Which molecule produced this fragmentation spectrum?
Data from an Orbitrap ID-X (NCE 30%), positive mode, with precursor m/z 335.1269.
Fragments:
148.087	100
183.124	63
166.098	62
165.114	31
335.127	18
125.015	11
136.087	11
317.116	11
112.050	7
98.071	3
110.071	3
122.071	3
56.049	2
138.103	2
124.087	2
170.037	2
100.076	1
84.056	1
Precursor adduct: [M+H]+. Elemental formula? C16H19ClN4O2. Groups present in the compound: amide, benzene ring, aryl chloride. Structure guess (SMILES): Cc1nc(C2CCC(CNC(=O)Cc3ccccc3Cl)O2)n[nH]1.
